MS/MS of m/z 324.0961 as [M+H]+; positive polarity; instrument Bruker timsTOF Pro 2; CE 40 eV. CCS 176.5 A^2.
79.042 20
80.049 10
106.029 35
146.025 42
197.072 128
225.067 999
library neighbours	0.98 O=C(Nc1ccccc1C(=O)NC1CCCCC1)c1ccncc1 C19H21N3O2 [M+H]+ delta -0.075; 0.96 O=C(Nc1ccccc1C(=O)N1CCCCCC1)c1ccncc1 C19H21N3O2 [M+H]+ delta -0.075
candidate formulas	C15H12F3N3O2 (+2.0 ppm), C13H17F3NO3P (-3.1 ppm), C12H16ClF6N (+4.0 ppm), C14H14FN3O5 (-9.1 ppm); 66 CHNOPSFCl formulas within 10 ppm
formula	C15H12F3N3O2
fragments	225.067 C13H9N2O2+; 146.025 C8H4NO2+
smiles	O=C(Nc1ccccc1C(=O)NCC(F)(F)F)c1ccncc1
